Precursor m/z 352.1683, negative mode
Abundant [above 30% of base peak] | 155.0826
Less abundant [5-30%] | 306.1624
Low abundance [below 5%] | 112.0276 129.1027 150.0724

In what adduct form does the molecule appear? [M+HCOO]-. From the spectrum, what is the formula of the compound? C16H22FN3O2. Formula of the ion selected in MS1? C17H23FN3O4-. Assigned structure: CNC(=O)C(NC(=O)NC1CC1c1ccc(F)cc1)C(C)C. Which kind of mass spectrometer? Bruker timsTOF Pro 2. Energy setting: 20 eV. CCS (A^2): 187.6.
